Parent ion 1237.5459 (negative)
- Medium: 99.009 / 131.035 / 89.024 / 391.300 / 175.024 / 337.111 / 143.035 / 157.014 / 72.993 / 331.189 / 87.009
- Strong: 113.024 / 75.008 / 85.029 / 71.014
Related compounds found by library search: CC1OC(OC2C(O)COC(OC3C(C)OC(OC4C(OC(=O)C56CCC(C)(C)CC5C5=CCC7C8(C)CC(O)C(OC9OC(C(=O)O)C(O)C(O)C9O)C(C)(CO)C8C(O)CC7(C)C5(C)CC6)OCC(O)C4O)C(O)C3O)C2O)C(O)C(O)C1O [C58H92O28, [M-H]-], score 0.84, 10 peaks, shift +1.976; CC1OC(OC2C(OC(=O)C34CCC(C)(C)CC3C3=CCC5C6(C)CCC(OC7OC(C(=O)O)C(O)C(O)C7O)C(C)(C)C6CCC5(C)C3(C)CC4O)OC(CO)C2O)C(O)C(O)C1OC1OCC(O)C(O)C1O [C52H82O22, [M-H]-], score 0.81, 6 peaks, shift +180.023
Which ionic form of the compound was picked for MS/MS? [M-H]-
Determine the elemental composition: C57H90O29
Assigned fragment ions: 113.024 C5H5O3-; 99.009 C4H3O3-; 85.029 C4H5O2-; 75.008 C2H3O3-; 71.014 C3H3O2-
Which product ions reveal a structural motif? 175.024 = glucuronate minus water, 113.024 = hexuronic-acid or hexose ring fragment
Sum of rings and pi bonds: 13
Class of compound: Prenol lipids / Terpene glycosides
Report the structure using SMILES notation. CC1OC(OC2C(OC(=O)C34CCC(C)(C)CC3C3=CCC5C6(C)CC(O)C(OC7OC(C(=O)O)C(O)C(O)C7O)C(C)(CO)C6C(O)CC5(C)C3(C)CC4O)OC(CO)C2O)C(O)C(O)C1OC1OCC(O)C(OC2OCC(O)(CO)C2O)C1O
Instrument: Orbitrap ID-X
Energy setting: NCE 45%
